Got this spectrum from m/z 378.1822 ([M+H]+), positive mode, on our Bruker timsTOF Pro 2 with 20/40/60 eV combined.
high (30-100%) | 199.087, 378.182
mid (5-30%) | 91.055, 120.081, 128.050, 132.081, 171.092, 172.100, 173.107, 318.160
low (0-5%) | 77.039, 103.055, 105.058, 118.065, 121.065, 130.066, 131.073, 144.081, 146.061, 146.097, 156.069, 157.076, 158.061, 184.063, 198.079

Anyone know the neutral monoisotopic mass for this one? 377.1739. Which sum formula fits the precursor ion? C22H24N3O3+. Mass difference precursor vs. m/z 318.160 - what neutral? C2H4O2. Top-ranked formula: C22H23N3O3. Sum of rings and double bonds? 13. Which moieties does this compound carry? ester; amide; methoxy; benzene ring; pyrazole. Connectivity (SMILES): COC(=O)C(Cc1ccccc1)NC(=O)c1cnn(-c2ccc(C)cc2)c1C.
